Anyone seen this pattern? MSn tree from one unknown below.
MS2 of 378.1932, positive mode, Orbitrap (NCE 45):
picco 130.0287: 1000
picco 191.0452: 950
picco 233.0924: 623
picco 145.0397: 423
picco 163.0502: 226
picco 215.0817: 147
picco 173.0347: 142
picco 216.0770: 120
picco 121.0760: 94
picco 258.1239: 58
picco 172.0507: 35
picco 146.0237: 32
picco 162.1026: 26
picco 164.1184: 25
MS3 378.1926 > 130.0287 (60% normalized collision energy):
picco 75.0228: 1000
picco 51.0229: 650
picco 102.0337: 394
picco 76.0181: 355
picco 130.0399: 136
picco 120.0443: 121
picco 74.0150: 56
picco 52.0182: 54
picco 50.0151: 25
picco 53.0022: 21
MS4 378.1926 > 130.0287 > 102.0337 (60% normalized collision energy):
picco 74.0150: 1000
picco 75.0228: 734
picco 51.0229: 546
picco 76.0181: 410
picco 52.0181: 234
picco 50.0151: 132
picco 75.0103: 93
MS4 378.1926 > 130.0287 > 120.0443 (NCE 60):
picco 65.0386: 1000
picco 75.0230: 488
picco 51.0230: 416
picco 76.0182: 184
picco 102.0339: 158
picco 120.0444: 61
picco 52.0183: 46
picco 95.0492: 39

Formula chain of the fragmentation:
C21H24N5O2+ -(C13H20N4O)-> C8H4NO+ -(CO)-> C7H4N+
1. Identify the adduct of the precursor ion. [M+H]+
2. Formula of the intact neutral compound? C21H23N5O2
3. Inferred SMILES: c1ccnc(N2CCN(C(=O)c3nn(C(C)C)c(=O)c4ccccc34)CC2)c1
